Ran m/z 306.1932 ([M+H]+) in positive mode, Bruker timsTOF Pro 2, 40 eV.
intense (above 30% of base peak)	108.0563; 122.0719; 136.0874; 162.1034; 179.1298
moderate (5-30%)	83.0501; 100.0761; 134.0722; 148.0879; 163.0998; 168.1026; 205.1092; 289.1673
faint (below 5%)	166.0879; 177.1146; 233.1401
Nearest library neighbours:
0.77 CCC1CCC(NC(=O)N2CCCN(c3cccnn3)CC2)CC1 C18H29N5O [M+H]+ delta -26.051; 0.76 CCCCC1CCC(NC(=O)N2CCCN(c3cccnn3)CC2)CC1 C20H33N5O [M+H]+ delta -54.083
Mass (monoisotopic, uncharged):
305.1852
Neutral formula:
C15H23N5O2
For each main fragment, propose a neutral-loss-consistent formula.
289.1673 C15H21N4O2+; 179.1298 C9H15N4+; 168.1026 C9H14NO2+; 163.0998 C8H11N4+; 162.1034 C9H12N3+; 136.0874 C7H10N3+; 122.0719 C6H8N3+; 108.0563 C5H6N3+
Compound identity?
1-[(2R,5S)-5-[4-(pyrimidin-2-yl)-1,4-diazepane-1-carbonyl]oxolan-2-yl]methanamine
Structural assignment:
NCC1CCC(C(=O)N2CCCN(c3ncccn3)CC2)O1
